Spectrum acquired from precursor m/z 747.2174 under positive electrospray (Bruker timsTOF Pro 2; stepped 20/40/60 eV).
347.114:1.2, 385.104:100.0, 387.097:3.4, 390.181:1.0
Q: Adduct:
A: [2M+Na]+
Q: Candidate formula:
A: C17H19ClN4O3
